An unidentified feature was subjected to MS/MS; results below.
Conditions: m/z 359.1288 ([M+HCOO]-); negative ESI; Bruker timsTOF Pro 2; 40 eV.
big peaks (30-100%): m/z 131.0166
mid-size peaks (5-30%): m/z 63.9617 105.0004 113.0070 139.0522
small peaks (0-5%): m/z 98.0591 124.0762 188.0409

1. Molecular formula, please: C14H22N2O4S
2. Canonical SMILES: CNC(=O)CC1CS(=O)(=O)CCN1C(=O)C#CC(C)(C)C
